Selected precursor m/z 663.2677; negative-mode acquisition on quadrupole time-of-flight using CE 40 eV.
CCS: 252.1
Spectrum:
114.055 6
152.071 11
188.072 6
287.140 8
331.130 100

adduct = [2M-H]-
formula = C17H20N2O5
groups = carboxylic acid; amide; lactam; methoxy; benzene ring; pyrrolidine
smiles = C1CCN(C(=O)C2CC(=O)N(c3ccc(OC)cc3)C2)C1C(=O)O
name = (2R)-1-[1-(4-methoxyphenyl)-5-oxopyrrolidine-3-carbonyl]pyrrolidine-2-carboxylic acid
